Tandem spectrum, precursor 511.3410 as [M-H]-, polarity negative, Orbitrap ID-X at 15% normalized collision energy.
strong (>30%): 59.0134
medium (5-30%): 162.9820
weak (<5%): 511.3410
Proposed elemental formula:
C32H48O5
Structure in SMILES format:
CC(=O)OC1CCC2(C)C(CCC3(C)C2C(=O)C=C2C4C(C)C(C)CCC4(C)CCC23C)C1(C)C(=O)O
Library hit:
AKBA
Typical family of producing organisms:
Burseraceae
